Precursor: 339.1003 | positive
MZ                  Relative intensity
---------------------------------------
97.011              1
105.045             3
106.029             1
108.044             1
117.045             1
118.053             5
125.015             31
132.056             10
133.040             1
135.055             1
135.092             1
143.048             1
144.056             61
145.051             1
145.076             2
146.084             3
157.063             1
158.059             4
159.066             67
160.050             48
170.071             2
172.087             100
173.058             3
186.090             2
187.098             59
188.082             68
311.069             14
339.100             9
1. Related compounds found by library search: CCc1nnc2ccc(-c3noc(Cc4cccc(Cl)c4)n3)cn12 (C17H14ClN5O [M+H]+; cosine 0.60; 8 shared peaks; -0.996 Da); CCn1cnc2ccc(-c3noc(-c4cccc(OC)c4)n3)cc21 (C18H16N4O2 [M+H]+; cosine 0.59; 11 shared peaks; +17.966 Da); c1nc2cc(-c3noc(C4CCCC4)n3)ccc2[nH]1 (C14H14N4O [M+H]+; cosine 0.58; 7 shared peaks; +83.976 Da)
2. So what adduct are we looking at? [M+H]+
3. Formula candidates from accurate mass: C18H15ClN4O (-1.2 ppm), C12H20Cl2F4N2 (-2.8 ppm), C21H16F2S (-3.1 ppm), C15H16ClFN4O2 (-4.6 ppm), C15H15FN2O6 (+4.8 ppm); 47 CHNOPSFCl formulas within 5 ppm
4. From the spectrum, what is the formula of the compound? C18H15ClN4O
5. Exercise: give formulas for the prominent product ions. 187.098 C10H11N4+, 159.066 C8H7N4+, 125.015 C7H6Cl+
6. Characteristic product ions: 125.015 = chlorobenzyl
7. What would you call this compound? 6-{5-[(4-CHLOROPHENYL)METHYL]-1,2,4-OXADIAZOL-3-YL}-1-ETHYL-1H-1,3-BENZODIAZOLE
8. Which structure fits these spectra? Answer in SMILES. CCn1cnc2ccc(-c3noc(Cc4ccc(Cl)cc4)n3)cc21
9. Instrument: Orbitrap ID-X
10. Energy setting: 60% (normalized)
